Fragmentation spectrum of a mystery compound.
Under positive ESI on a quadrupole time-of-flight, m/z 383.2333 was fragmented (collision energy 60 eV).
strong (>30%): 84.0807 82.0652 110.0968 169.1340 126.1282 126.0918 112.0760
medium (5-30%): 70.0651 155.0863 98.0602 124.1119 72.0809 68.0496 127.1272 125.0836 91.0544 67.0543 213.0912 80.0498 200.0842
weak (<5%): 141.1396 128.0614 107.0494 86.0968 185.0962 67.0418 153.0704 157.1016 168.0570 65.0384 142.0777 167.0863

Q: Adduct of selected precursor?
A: [M+H]+
Q: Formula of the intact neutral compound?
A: C23H30N2O3
Q: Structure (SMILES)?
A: Cc1ccc(Oc2ccc(OCC(=O)NC3CCN(C(C)C)CC3)cc2)cc1
